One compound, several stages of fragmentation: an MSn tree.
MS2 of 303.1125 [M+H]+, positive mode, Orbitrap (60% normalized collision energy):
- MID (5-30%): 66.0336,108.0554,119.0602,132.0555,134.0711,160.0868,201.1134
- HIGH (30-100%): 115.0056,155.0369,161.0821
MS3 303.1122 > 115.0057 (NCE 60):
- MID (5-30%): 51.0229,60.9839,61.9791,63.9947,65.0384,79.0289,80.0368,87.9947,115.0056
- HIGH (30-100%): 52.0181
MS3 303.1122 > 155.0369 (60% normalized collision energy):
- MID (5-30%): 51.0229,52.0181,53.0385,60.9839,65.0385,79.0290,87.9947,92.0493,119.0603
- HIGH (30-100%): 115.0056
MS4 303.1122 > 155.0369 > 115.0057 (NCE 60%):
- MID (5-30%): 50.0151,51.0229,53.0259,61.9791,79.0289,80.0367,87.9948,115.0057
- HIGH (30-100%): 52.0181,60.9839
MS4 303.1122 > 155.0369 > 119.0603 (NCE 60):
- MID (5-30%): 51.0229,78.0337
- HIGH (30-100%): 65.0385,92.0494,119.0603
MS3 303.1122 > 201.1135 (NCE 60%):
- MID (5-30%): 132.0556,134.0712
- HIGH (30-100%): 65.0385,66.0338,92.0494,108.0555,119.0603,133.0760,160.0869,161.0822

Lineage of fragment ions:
C14H16ClN6+ -(C10H12N4)-> C4H4ClN2+
C14H16ClN6+ -(C7H8N4)-> C7H8ClN2+ -(C3H4)-> C4H4ClN2+
C14H16ClN6+ -(C7H8N4)-> C7H8ClN2+ -(ClH)-> C7H7N2+
C14H16ClN6+ -(C3H3ClN2)-> C11H13N4+
Which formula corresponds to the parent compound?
C14H15ClN6
Tentative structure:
Cc1cc(N2CC(Cn3cc(Cl)cn3)C2)n2nccc2n1
